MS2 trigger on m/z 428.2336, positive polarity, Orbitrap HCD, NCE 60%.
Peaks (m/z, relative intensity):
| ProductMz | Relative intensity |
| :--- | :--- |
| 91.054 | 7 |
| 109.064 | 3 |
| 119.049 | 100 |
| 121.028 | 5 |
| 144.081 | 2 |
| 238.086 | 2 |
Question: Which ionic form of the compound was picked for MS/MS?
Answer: [M+H]+
Question: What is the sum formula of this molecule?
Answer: C27H29N3O2
Question: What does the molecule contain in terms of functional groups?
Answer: amide; tertiary amine; benzene ring
Question: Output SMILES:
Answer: Cc1ccccc1C(=O)Nc1ccc(C(=O)N2CCCC(N(C)C)c3ccccc32)cc1
Question: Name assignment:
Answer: Mozavaptan
